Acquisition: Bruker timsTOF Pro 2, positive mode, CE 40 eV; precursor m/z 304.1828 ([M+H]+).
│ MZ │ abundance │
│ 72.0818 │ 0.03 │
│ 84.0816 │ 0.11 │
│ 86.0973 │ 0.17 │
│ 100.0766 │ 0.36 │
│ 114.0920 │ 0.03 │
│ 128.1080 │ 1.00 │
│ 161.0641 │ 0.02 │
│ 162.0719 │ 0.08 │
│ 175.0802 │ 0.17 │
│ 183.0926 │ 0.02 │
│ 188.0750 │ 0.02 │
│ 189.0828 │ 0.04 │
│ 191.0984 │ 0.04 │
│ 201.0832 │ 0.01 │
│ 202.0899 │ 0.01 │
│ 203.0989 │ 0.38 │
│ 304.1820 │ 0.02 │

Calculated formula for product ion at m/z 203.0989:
C12H12FN2+
Determine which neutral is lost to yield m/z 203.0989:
C5H11NO
State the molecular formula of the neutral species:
C17H22FN3O
Which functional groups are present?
tertiary amine, benzene ring, pyridine, aryl fluoride
Proposed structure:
Cc1cc(NCCN2CCCOCC2)c2cccc(F)c2n1
